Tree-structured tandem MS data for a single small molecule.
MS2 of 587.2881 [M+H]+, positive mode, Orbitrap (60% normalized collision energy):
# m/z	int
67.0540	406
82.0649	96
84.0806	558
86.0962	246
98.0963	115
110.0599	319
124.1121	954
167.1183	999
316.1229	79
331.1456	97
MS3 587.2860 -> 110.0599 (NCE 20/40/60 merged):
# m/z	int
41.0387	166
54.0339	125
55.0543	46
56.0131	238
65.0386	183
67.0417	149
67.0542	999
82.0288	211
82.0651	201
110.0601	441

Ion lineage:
C33H39N4O6+ -(C27H31N3O5)-> C6H8NO+
{"formula": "C33H38N4O6", "class": "Alkaloids and derivatives / Camptothecins", "smiles": "n12c(cc3c(c1=O)COC(=O)C3(O)CC)-c1nc3ccc(OC(=O)N4CCC(N5CCCCC5)CC4)cc3c(CC)c1C2", "name": "irinotecan", "reported_from": "Taiwanofungus camphoratus, Glycyrrhiza glabra"}
